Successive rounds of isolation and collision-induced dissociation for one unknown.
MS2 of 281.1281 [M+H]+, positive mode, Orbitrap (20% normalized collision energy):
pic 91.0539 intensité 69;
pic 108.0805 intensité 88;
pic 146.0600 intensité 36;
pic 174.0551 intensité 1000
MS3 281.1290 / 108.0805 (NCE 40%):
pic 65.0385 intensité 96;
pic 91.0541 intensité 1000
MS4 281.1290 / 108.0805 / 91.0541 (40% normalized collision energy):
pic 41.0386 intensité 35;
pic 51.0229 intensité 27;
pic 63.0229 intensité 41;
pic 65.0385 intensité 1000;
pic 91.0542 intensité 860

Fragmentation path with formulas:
C17H17N2O2+, minus C10H7NO2 gives C7H10N+, minus H3N gives C7H7+
{"formula": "C17H16N2O2", "smiles": "O=C(O)C(NCc1ccccc1)c1c[nH]c2ccccc12"}
